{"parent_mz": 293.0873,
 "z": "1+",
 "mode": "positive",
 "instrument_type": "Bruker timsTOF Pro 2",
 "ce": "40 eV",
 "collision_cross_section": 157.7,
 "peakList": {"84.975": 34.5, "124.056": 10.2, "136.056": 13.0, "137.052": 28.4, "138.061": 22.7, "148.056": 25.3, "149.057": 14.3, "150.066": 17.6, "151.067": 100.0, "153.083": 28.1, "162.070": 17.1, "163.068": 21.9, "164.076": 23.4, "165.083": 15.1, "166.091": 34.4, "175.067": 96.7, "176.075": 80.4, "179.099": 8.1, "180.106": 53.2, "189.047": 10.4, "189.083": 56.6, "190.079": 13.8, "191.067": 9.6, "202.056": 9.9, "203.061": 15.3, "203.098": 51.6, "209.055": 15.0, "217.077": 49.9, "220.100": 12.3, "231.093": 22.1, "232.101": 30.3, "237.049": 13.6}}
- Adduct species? [M+H]+
- PRECURSOR_FORMULA: C13H14FN4OS+
- Which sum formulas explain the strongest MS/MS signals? 189.083 C11H10FN2+; 180.106 C10H13FN2+; 176.075 C10H9FN2+; 175.067 C10H8FN2+; 166.091 C9H11FN2+; 153.083 C8H10FN2+; 151.067 C8H8FN2+; 137.052 C7H6FN2+
- Deduce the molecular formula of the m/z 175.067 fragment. C10H8FN2+
- To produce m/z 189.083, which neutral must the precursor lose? C2H4N2OS
- What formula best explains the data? C13H13FN4OS
- Count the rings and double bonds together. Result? 9
- Can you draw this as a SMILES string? n1nc(C(=O)N2CCCN(C)c3cc(F)ccc32)cs1
